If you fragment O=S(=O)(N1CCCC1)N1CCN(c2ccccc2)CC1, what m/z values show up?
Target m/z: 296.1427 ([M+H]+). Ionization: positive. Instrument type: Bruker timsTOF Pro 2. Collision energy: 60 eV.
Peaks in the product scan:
HIGH [above 30% of base peak]: 120.082 [C8H10N+]
MID [5-30%]: 77.039 [C6H5+],105.058 [C7H7N+],104.051 [C7H6N+]
LOW [below 5%]: 118.066 [C8H8N+],103.055 [C8H7+],91.055 [C7H7+],106.065 [C7H8N+],119.072 [C8H9N+]
Collision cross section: 163.8
